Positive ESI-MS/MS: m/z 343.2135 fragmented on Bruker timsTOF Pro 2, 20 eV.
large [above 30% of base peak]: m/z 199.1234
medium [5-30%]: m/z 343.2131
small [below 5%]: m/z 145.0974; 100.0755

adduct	[M+H]+
formula	C19H26N4O2
name	(2R,4S)-N-{1-[4-(3,5-dimethyl-1H-pyrazol-1-yl)phenyl]ethyl}-4-methoxypyrrolidine-2-carboxamide
smiles	COC1CNC(C(=O)NC(C)c2ccc(-n3nc(C)cc3C)cc2)C1
